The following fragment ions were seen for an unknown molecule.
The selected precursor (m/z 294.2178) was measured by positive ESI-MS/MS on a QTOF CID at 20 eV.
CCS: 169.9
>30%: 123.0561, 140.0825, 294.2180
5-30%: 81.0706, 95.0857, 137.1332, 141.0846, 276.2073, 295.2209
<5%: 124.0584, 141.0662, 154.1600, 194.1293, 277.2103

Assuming [M+H]+, what neutral mass results? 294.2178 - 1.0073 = 293.2105 Da.
Formula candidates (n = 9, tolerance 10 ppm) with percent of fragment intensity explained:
C16H27N3O2 +0.7 ppm, 92%
C11H28ClN7 +3.6 ppm, 35%
C9H24FN9O +5.9 ppm, 13%
C14H26F3N3 +9.0 ppm, 54%
C12H23N9 +9.8 ppm, 15%
Alternative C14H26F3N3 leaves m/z 123.0561 unexplained; C16H27N3O2 annotates it as C6H7N2O+.
Given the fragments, C16H27N3O2 is the most plausible formula (+0.7 ppm; RDBE 5).
Key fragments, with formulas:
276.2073 C16H26N3O+, loss of water (H2O)
140.0825 C6H10N3O+, loss of C10H18O
137.1332 C10H17+, loss of C6H11N3O2
123.0561 C6H7N2O+, loss of C10H21NO
81.0706 C6H9+, loss of C10H19N3O2
Rough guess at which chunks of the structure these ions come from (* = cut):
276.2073 *CC1(C(NC(=O)c2n[nH]c(C)c2C)C(C)C)CCCC1
140.0825 *NC(=O)c1n[nH]c(C)c1C
137.1332 *CC1(C(*)C(C)C)CCCC1
123.0561 *C(=O)c1n[nH]c(C)c1C
These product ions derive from CC(C)C(NC(=O)c1n[nH]c(C)c1C)C1(CO)CCCC1, molecular formula C16H27N3O2.
